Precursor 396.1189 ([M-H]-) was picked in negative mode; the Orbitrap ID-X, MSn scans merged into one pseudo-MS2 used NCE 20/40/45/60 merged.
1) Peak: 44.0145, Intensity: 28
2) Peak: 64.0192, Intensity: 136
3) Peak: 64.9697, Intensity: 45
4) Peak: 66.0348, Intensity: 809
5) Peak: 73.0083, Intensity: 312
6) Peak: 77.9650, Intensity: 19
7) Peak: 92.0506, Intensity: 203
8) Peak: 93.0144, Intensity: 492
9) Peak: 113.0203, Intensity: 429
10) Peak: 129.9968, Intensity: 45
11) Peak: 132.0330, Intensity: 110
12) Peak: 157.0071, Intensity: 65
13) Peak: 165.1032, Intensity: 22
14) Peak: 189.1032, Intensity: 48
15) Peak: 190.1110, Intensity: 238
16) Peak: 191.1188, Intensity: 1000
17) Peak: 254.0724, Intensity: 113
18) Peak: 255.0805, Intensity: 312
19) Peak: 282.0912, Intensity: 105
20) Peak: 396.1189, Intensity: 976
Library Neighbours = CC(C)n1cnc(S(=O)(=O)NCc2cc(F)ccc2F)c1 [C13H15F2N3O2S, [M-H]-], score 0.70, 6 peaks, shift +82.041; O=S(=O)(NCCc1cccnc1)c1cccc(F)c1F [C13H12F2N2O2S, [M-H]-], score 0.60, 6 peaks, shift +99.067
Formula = C18H21F2N3O3S
Smiles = CC(C)CN1CCn2cc(S(=O)(=O)NCc3ccc(F)cc3F)cc2C1=O
